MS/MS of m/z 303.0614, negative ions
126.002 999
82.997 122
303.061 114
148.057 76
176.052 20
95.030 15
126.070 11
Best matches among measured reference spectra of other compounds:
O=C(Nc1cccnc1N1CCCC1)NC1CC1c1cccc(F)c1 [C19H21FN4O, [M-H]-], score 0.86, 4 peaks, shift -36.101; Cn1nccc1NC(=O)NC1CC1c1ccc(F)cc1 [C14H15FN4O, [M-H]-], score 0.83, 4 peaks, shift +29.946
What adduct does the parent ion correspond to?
[M-H]-
Neutral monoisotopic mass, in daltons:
304.0682
Possible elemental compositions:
C17H17ClOS (-0.6 ppm), C15H13FN2O2S (+1.6 ppm), C12H12ClF3N4 (-5.2 ppm), C15H16N2OS2 (-5.7 ppm), C16H14FO3P (+7.3 ppm); 64 CHNOPSFCl formulas within 10 ppm
Formula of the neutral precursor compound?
C15H13FN2O2S
Which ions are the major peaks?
148.057 C9H7FN-, 126.002 C5H4NOS-
Structure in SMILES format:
NC(=O)c1csc(C(=O)NC2CCc3ccc(F)cc32)c1
Instrument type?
Bruker timsTOF Pro 2
Collision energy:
stepped 20/40/60 eV
CCS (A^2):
172.7
